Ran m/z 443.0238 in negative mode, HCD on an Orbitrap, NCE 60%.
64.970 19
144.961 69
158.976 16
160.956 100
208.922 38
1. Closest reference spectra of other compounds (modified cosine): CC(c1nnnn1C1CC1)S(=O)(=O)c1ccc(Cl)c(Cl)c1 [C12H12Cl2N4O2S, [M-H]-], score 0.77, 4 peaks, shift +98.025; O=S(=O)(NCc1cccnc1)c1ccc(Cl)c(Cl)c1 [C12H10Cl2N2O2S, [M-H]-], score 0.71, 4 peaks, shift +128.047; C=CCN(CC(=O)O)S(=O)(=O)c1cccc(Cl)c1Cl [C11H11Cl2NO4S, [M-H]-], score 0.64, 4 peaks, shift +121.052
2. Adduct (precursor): [M-H]-
3. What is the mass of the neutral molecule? 444.0313
4. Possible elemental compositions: C18H18Cl2N2O5S (-0.6 ppm), C14H17ClO14 (+0.9 ppm), C21H13FO8S (-1.0 ppm), C20H8F4N4O2S (+1.5 ppm); 194 CHNOPSFCl formulas within 5 ppm
5. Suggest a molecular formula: C18H18Cl2N2O5S
6. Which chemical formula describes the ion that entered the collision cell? C18H17Cl2N2O5S-
7. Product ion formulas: 64.970 HO2S-
8. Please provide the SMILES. O1CCN(S(=O)(=O)c2cc(C(=O)Nc3ccc(OC)cc3)c(Cl)cc2Cl)CC1
